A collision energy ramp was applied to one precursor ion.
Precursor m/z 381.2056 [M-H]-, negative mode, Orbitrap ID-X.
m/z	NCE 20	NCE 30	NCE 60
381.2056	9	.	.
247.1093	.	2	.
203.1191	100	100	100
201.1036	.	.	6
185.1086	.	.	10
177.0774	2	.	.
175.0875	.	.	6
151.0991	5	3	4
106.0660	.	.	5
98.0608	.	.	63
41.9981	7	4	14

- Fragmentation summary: 203.1191 C12H15N2O-; 185.1086 C12H13N2-; 98.0608 C5H8NO-; 41.9981 CNO-
- Which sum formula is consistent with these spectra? C20H26N6O2
- Putative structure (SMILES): Cc1nnc2n1CC(NC(=O)Nc1cccc(CN3CCCCC3=O)c1)CC2
